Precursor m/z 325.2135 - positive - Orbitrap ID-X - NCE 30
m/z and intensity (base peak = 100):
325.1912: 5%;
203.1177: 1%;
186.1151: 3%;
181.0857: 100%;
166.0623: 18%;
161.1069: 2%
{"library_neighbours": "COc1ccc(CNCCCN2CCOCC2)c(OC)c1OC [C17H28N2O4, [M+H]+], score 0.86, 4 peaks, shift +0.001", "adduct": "[M+H]+", "formula": "C18H24N6", "fragments": "186.1151 C12H14N2+", "smiles": "c12ncnc(N3CCC(Nc4cc(C)ncn4)CC3)c1CCCC2", "name": "6-methyl-N-[1-(5,6,7,8-tetrahydroquinazolin-4-yl)piperidin-4-yl]pyrimidin-4-amine"}
